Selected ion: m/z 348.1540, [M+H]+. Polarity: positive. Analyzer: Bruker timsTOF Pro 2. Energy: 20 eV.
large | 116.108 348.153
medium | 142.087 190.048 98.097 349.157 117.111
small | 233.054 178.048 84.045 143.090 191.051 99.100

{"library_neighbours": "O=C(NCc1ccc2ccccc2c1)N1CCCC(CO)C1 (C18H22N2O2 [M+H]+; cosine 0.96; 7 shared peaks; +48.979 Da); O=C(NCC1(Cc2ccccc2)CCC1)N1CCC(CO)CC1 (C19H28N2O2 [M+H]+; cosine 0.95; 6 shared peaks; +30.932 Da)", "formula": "C15H20F3N3O3", "fragments": "233.054 C9H8F3N2O2+; 190.048 C8H7F3NO+; 142.087 C7H12NO2+; 116.108 C6H14NO+; 98.097 C6H12N+", "groups": "urea; pyridine; morpholine; trifluoromethyl", "smiles": "O1C(C)CN(C(=O)NCc2cccnc2OCC(F)(F)F)CC1C"}
